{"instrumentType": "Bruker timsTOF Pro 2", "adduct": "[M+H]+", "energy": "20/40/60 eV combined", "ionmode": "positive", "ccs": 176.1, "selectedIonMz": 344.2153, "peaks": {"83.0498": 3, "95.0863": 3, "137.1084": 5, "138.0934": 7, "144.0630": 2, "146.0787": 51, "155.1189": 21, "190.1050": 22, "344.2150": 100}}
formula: C17H27F2N3O2
groups: tertiary amine; piperidine
smiles: CC1(C)CC(c2noc(CC3CCN(CC(F)F)CC3)n2)CCO1
